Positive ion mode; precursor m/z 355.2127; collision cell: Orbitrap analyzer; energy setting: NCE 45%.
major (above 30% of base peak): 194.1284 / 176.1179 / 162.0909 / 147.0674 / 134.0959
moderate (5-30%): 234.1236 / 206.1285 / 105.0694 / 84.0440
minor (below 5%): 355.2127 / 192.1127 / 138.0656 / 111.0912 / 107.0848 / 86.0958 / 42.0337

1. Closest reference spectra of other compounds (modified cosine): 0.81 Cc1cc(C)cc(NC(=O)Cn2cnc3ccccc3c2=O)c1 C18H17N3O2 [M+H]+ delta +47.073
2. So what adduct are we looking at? [M+H]+
3. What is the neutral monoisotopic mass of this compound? 354.2056
4. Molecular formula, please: C20H26N4O2
5. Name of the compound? N-METHYL-2-[4-METHYL-6-OXO-2-(PIPERIDIN-1-YL)-1,6-DIHYDROPYRIMIDIN-1-YL]-N-(3-METHYLPHENYL)ACETAMIDE
6. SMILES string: Cc1cccc(N(C)C(=O)Cn2c(N3CCCCC3)nc(C)cc2=O)c1
